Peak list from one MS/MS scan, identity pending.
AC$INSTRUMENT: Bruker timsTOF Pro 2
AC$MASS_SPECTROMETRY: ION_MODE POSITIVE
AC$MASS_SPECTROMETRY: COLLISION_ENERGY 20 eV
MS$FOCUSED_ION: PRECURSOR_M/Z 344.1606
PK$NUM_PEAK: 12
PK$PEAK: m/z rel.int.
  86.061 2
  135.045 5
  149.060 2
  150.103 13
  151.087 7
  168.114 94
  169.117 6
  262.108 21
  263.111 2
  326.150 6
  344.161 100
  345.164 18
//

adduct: [M+H]+
formula: C18H21N3O4
smiles: Cn1nccc1C1OCCC1NC(=O)CCc1cccc2c1OCO2
